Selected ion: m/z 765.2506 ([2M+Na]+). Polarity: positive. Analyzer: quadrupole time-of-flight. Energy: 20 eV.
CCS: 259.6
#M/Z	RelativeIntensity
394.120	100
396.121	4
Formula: C19H21N3O3S
Precursor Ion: C38H42N6NaO6S2+
Rdbe: 11
